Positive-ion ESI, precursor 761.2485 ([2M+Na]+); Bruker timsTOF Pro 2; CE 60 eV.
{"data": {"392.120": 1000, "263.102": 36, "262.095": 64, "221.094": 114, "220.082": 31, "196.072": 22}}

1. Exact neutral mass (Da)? 369.1289
2. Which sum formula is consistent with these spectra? C20H17F2N3O2
3. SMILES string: O=C(COc1ccc(F)cc1F)N1CC(n2cccn2)Cc2ccccc21
